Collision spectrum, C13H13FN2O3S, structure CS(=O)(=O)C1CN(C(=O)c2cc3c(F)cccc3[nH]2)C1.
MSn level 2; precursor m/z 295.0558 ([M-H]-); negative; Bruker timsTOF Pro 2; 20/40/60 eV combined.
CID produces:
≤ 5 %: 114.0355 | 5–30 %: 63.9633; 133.0330; 134.0415; 215.0626; 217.0781 | > 30 %: 78.9869; 189.0469; 295.0573
